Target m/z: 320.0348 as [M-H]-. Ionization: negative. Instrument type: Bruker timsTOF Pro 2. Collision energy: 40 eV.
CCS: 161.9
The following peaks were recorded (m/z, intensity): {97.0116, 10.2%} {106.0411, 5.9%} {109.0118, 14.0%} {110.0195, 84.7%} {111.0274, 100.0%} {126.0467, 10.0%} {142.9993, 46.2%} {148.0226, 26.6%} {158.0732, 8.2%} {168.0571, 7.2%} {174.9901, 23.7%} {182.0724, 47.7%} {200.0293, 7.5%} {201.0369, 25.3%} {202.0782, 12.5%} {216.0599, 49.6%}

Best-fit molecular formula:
C11H13F2N3O2S2
Compound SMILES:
Cc1cc(S(=O)(=O)Nc2c(C(F)F)n[nH]c2C)c(C)s1
